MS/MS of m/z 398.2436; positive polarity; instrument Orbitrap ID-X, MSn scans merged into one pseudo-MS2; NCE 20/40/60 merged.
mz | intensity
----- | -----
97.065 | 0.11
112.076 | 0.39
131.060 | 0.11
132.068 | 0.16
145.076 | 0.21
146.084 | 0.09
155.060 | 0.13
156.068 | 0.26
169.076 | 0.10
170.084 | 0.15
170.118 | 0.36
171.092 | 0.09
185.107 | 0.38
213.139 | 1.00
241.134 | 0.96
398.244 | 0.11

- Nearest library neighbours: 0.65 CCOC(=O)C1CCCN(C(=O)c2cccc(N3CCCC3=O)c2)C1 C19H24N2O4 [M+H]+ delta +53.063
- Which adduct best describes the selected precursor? [M+H]+
- Possible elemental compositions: C23H31N3O3 (-0.5 ppm), C19H35F3NO2P (+1.4 ppm), C23H34ClF2N (+3.9 ppm); 23 CHNOPSFCl formulas within 5 ppm
- So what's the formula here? C23H31N3O3
- Formula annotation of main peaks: 241.134 C15H17N2O+; 213.139 C14H17N2+; 185.107 C12H13N2+; 170.118 C9H16NO2+; 112.076 C6H10NO+
- Substance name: 2-(2-cyclohexyl-1H-1,3-benzodiazol-1-yl)-1-{1,9-dioxa-4-azaspiro[5.5]undecan-4-yl}ethan-1-one
- Annotation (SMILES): O=C(Cn1c(C2CCCCC2)nc2ccccc21)N1CCOC2(CCOCC2)C1
